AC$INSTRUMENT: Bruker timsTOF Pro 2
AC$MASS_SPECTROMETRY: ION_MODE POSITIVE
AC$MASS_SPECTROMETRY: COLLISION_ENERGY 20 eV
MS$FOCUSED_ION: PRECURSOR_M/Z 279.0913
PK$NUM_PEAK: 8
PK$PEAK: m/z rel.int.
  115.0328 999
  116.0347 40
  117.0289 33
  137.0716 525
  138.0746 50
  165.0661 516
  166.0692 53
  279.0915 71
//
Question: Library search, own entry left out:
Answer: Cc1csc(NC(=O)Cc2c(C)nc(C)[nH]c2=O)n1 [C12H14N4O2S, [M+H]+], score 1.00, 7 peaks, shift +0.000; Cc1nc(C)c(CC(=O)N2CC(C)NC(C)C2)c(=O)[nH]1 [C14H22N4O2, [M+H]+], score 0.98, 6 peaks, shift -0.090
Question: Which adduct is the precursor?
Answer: [M+H]+
Question: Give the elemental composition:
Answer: C12H14N4O2S
Question: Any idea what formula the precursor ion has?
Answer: C12H15N4O2S+
Question: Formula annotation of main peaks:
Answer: 165.0661 C8H9N2O2+, 137.0716 C7H9N2O+, 115.0328 C4H7N2S+
Question: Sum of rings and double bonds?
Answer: 8
Question: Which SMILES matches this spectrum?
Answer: Cc1nc(C)c(CC(=O)Nc2ncc(C)s2)c(=O)[nH]1
